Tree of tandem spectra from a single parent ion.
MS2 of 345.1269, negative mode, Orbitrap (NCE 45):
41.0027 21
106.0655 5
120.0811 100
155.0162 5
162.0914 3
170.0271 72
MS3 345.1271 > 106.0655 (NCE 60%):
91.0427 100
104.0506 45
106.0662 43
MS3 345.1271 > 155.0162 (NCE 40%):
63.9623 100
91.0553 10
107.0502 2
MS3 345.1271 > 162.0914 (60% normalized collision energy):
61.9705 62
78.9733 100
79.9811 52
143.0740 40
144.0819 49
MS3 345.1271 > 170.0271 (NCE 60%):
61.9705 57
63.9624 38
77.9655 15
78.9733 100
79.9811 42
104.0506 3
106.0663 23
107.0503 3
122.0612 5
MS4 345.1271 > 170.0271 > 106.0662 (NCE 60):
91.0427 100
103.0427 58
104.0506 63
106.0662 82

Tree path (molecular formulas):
C18H21N2O3S- -(C11H13NO3S)-> C7H8N-
C18H21N2O3S- -(C11H14N2O)-> C7H7O2S-
C18H21N2O3S- -(C8H9NO2S)-> C10H12NO-
C18H21N2O3S- -(C11H13NO)-> C7H8NO2S- -(O2S)-> C7H8N-
The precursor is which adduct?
[M-H]-
Formula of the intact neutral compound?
C18H22N2O3S
SMILES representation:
c1(NC(=O)CCNS(=O)(=O)c2ccc(C)cc2)c(C)cccc1C
